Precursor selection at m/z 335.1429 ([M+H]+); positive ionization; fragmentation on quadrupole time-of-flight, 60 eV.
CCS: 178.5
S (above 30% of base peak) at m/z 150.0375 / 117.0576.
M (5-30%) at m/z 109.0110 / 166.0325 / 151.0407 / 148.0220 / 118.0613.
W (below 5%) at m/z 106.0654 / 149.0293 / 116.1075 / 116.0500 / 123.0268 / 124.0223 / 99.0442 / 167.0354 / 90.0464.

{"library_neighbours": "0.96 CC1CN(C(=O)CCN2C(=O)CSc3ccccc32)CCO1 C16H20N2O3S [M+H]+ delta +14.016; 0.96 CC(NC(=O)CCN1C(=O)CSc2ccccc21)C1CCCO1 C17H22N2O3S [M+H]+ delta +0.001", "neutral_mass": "334.1351", "formula": "C17H22N2O3S", "smiles": "C(CN1C(=O)CSc2ccccc21)C(=O)N1CCOC(CC)C1", "name": "4-[3-(2-ethylmorpholin-4-yl)-3-oxopropyl]-3,4-dihydro-2H-1,4-benzothiazin-3-one"}
